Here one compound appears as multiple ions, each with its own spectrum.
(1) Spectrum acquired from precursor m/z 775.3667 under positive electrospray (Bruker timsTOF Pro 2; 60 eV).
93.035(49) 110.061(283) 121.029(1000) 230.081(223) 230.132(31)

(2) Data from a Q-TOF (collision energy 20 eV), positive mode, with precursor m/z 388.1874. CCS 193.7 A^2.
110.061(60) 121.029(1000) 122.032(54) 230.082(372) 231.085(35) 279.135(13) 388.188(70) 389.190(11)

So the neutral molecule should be 387.1797 from 775.3667 as [2M+H]+, 387.1801 from 388.1874 as [M+H]+.
FORMULA	C20H25N3O5
FRAGMENTS	from the [2M+H]+ precursor, 230.081 C13H12NO3+; 121.029 C7H5O2+; 110.061 C6H8NO+; 93.035 C6H5O+
SMILES	COC(=O)N1CCC(NC(=O)c2ccc(OCc3c(C)noc3C)cc2)CC1
